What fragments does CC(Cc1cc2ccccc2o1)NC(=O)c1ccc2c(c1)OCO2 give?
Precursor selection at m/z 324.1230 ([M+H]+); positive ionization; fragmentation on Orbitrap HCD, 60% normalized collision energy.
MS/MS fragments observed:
43.018[2]
44.013[3]
65.038[4]
91.054[22]
93.033[6]
95.049[6]
111.044[5]
116.062[3]
117.070[8]
121.028[7]
123.044[11]
129.069[4]
131.049[4]
131.085[65]
149.023[100]
159.080[16]
